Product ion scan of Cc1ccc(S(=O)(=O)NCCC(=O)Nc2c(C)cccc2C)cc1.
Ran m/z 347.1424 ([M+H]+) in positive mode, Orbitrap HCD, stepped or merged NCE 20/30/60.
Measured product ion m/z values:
large (>30%): m/z 119.060; 155.016 [C7H7O2S+]; 184.043 [C8H10NO2S+]
medium (5-30%): m/z 91.054 [C7H7+]; 109.064; 122.096 [C8H12N+]; 347.142 [C18H23N2O3S+]
small (<5%): m/z 105.070 [C8H9+]; 139.021 [C7H7OS+]; 146.096 [C10H12N+]; 226.053 [C10H12NO3S+]; 244.064; 329.132 [C18H21N2O2S+]
